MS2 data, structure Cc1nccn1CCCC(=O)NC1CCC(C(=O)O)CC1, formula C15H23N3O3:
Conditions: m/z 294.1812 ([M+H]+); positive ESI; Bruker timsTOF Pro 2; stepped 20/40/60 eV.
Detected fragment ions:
| m/z (Th) | Relative intensity | Annotation |
| ---: | ---: | ---: |
| 79.0549 | 28 | C6H7+ |
| 81.0705 | 108 | C6H9+ |
| 86.0607 | 296 | C4H8NO+ |
| 194.1181 | 39 | C11H16NO2+ |
| 212.1288 | 1000 | C11H18NO3+ |
| 294.1819 | 269 | C15H24N3O3+ |
